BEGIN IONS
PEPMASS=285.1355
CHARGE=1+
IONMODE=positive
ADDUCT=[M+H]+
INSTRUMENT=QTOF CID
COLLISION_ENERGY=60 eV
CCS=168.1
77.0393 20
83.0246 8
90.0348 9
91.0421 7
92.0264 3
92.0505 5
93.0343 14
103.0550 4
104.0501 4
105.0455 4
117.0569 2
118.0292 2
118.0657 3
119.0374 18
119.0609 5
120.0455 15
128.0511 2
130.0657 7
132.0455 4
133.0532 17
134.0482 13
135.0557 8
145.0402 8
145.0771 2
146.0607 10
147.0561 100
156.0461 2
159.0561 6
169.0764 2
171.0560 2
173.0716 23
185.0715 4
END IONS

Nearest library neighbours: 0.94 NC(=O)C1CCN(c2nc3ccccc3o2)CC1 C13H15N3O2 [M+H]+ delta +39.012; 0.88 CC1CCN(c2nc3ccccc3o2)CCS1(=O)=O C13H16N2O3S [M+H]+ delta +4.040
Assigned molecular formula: C15H16N4O2
Which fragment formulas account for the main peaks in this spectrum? 173.0716 C10H9N2O+; 147.0561 C8H7N2O+; 146.0607 C9H8NO+; 134.0482 C7H6N2O+; 120.0455 C7H6NO+; 90.0348 C6H4N+; 83.0246 C3H3N2O+; 77.0393 C6H5+
2D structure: c1cccc2oc(N3CCC(c4nc(C)no4)CC3)nc12
